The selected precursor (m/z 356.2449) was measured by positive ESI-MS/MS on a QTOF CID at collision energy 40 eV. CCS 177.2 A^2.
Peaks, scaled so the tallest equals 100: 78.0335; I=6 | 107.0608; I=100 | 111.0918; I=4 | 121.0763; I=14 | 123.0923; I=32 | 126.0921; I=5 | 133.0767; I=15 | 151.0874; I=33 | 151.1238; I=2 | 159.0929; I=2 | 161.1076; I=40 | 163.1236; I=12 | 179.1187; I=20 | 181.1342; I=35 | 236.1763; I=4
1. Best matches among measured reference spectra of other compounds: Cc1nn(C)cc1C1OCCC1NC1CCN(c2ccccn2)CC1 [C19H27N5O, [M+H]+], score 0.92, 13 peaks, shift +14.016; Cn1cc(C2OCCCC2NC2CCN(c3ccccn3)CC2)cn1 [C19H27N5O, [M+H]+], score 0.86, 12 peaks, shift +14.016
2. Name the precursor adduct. [M+H]+
3. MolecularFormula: C20H29N5O
4. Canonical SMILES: Cc1nn(C)c(C)c1C1OCCC1NC1CCN(c2ccccn2)CC1
